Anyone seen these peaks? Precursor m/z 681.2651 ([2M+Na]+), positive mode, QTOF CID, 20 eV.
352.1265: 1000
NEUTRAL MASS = 329.1376
FORMULA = C17H19N3O4
FRAGMENTS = 352.1265 C17H19N3NaO4+
